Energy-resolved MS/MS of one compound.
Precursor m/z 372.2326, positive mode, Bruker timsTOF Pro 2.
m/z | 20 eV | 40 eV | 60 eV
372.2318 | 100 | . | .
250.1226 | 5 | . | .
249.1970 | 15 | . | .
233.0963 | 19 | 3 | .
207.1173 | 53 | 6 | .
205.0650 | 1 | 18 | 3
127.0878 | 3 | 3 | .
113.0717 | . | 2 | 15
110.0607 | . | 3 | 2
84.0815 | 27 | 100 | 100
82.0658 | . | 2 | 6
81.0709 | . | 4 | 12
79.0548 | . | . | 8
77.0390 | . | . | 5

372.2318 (C18H34N3O3S+) rules the low-energy spectrum, and 84.0815 (C5H10N+) rules the high-energy one.
ADDUCT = [M+H]+
FRAGMENTS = 249.1970 C15H25N2O+; 113.0717 C5H9N2O+; 84.0815 C5H10N+; 81.0709 C6H9+
FORMULA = C18H33N3O3S
SMILES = CCS(=O)(=O)N(C)C1CCN(C(=O)NCC2(C3CCC3)CCC2)CC1
NAME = N-({[1,1'-bi(cyclobutane)]-1-yl}methyl)-4-(N-methylethanesulfonamido)piperidine-1-carboxamide
